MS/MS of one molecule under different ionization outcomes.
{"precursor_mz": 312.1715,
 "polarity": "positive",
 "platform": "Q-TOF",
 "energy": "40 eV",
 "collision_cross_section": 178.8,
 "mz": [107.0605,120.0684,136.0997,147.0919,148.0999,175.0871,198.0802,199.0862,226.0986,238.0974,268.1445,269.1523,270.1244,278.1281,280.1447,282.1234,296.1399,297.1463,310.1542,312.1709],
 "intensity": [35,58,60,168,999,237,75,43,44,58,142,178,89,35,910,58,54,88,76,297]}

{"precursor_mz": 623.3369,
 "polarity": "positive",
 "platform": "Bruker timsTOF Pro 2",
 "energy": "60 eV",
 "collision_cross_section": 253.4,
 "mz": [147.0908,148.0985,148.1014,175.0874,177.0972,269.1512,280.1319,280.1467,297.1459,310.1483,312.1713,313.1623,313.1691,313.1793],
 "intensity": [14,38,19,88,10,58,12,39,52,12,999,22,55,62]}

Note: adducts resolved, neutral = 311.1642 from 312.1715 as [M+H]+, 311.1648 from 623.3369 as [2M+H]+.
MolecularFormula:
C18H21N3O2
Annotate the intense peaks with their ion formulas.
from the [2M+H]+ precursor, 312.1713 C18H22N3O2+, 280.1467 C17H18N3O+, 175.0874 C10H11N2O+
Structural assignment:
COc1cccc(C)c1NC(=O)c1ccc(N2CCCC2)nc1
